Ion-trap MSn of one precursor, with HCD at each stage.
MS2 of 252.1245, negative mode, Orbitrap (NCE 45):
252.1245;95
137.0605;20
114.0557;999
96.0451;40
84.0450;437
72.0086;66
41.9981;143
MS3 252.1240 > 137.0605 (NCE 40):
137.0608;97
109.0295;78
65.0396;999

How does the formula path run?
C13H18NO4- -(C5H9NO2)-> C8H9O2-
Adduct	[M-H]-
Formula	C13H19NO4
Smiles	O=C(NC1C2CCC(C2)C1C(=O)O)C1CCCO1
